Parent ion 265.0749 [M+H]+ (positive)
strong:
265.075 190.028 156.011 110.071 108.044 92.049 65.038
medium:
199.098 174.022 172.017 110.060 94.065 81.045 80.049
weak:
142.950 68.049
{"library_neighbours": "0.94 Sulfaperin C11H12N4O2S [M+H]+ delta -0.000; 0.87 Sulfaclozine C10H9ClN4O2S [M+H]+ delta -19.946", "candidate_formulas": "C6H13ClN8S (+1.4 ppm), C11H12N4O2S (-1.8 ppm), C13H13ClN2O2 (+4.0 ppm); 18 CHNOPSFCl formulas within 5 ppm", "formula": "C11H12N4O2S", "class": "Benzenesulfonamides", "smiles": "c1(N)ccc(S(=O)(=O)Nc2nccc(C)n2)cc1", "name": "sulfamerazine", "instrument": "Orbitrap ID-X", "collision_energy": "stepped or merged NCE 20/30/60"}
